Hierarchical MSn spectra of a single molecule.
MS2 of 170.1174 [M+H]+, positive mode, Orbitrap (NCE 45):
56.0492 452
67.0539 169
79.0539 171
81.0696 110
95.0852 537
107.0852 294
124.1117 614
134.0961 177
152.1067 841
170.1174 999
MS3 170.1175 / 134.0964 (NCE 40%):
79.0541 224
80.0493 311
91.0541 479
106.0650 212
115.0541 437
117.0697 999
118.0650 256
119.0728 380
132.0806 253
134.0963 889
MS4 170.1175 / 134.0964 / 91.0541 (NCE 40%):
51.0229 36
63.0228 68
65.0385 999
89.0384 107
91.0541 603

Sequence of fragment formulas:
C9H16NO2+, minus H4O2 gives C9H12N+, minus C2H5N gives C7H7+
Formula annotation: C9H15NO2
Translate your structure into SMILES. O=C(O)C1C2CCCC1CNC2
Known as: 3-azabicyclo[3.3.1]nonane-9-carboxylic acid
